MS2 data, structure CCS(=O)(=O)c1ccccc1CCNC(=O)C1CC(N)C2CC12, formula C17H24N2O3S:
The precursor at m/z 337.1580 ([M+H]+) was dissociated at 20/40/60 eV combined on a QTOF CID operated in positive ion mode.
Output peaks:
77.039	15
79.055	21
81.070	3
105.071	5
107.050	11
123.027	19
135.998	2
148.077	9
151.022	90
169.032	65
171.029	4
197.064	100
199.061	7
214.090	14
240.069	48
242.067	3
320.132	42
322.130	4
337.158	66
